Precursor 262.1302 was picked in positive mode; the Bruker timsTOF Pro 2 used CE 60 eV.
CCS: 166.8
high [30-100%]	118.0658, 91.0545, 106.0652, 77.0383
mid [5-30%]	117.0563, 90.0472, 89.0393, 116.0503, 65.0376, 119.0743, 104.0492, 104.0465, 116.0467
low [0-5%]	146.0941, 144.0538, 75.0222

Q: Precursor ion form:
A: [M+H]+
Q: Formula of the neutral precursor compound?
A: C12H15N5O2
Q: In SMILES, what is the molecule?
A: CCOCC(=O)Nc1ccc(Cc2nnn[nH]2)cc1
Q: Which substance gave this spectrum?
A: 2-ethoxy-N-{4-[(1H-1,2,3,4-tetrazol-5-yl)methyl]phenyl}acetamide
